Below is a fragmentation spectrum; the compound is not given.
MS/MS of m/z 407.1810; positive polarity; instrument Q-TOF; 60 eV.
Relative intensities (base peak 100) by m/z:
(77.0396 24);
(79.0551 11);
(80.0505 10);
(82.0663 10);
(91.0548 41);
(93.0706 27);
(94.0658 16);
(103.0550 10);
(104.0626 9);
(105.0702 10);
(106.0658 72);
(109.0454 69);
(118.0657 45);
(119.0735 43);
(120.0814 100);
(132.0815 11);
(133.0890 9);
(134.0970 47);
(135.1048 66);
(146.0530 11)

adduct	[M+H]+
formula	C21H27FN2O3S
name	{1-[3-(dimethylamino)-4-methylbenzenesulfonyl]-3-[(4-fluorophenyl)methyl]pyrrolidin-3-yl}methanol
smiles	Cc1ccc(S(=O)(=O)N2CCC(CO)(Cc3ccc(F)cc3)C2)cc1N(C)C
